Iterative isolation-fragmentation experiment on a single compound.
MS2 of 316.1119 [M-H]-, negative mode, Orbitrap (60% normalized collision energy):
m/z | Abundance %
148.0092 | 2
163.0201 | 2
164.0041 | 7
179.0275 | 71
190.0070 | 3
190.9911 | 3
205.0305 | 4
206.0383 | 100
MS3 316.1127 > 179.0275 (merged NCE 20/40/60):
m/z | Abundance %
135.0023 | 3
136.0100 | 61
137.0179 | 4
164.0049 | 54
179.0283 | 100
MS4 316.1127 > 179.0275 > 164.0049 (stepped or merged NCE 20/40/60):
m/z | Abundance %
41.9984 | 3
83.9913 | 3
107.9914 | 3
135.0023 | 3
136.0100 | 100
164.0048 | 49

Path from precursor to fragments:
C16H18N3O2S- -(C8H11NO)-> C8H7N2OS- -(CH3)-> C7H4N2OS-
{"formula": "C16H19N3O2S", "smiles": "CC(=O)Nc1ccc2nc(NC(=O)C3CCCCC3)sc2c1"}
